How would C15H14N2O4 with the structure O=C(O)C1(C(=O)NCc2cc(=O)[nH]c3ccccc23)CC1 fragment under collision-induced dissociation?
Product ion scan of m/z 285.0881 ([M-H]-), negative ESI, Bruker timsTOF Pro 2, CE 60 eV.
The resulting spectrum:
{"ms2": [[183.056, 6, "C11H7N2O-"], [173.071, 40, "C10H9N2O-"], [171.054, 8], [158.049, 14], [146.061, 21, "C9H8NO-"], [144.046, 65, "C9H6NO-"], [141.043, 2, "C6H7NO3-"], [131.037, 21], [130.053, 10, "C5H8NO3-"], [116.051, 100, "C8H6N-"]]}
Ion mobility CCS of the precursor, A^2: 170.8
